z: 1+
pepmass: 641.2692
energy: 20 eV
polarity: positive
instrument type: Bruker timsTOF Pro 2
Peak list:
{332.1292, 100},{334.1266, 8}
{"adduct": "[2M+Na]+", "neutral_mass": "309.1399", "formula": "C16H23NO3S", "fragments": "332.1292 C16H23NNaO3S+"}
